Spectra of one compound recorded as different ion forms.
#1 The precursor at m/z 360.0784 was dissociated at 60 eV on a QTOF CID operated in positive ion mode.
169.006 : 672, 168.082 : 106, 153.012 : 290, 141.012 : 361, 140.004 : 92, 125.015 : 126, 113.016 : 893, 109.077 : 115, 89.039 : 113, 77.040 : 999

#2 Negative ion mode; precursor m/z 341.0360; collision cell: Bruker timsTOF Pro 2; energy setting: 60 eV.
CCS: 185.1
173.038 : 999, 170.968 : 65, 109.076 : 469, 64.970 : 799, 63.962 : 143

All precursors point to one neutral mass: 342.0446 from 360.0784 as [M+NH4]+, 342.0433 from 341.0360 as [M-H]-.
Formula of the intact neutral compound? C14H15ClN2O4S. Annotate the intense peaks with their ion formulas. from the [M+NH4]+ precursor, 169.006 C8H6ClO2+; 153.012 C6H5N2OS+; 141.012 C5H5N2OS+; 113.016 C4H5N2S+; 77.040 C6H5+. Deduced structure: Cc1c(Cl)cc(S(=O)(=O)N2CCCC(C#N)C2)cc1C(=O)O. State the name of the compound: 3-chloro-5-[(3-cyanopiperidin-1-yl)sulfonyl]-2-methylbenzoic acid.
